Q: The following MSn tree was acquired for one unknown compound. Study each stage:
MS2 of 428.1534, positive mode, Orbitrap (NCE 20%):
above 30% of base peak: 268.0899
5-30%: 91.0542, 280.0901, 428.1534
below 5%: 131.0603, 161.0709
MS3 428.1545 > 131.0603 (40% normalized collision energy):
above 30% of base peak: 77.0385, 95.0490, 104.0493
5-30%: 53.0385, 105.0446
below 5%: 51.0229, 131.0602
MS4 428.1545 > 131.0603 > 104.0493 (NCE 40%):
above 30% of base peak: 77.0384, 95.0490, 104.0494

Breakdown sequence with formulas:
C24H22N5OS+ -(C16H15N3OS)-> C8H7N2+ -(CHN)-> C7H6N+
Question: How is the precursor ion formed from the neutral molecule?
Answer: [M+H]+
Question: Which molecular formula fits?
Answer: C24H21N5OS
Question: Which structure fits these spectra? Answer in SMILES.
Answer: Cc1[nH]c(=O)c(C#N)c(C)c1CSc1nnc(-c2ccccc2)n1Cc1ccccc1
